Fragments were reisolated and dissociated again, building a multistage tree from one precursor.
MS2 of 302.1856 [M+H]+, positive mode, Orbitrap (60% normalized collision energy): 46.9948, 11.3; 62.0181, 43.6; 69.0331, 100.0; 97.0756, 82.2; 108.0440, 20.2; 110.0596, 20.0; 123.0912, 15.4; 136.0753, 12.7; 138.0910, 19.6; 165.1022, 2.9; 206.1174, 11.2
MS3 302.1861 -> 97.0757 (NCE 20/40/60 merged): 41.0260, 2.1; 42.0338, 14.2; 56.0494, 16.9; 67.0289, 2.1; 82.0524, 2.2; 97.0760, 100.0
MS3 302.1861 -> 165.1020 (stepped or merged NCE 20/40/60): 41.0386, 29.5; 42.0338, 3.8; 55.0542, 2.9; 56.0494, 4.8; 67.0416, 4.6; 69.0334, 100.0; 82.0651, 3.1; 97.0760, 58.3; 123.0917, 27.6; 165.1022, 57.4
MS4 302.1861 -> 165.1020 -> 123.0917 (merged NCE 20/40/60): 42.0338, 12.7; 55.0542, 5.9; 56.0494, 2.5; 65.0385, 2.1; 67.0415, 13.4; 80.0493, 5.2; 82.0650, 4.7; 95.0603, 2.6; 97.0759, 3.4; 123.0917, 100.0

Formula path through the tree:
C17H24N3O2+ -(C12H15NO2)-> C5H9N2+
C17H24N3O2+ -(C8H11NO)-> C9H13N2O+ -(C2H2O)-> C7H11N2+
1. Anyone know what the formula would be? C17H23N3O2
2. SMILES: O(CC)c1ccc(NC(=O)CC(C)n2nc(C)cc2C)cc1
3. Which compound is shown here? 3-(3,5-dimethyl-1H-pyrazol-1-yl)-N-(4-ethoxyphenyl)butanamide
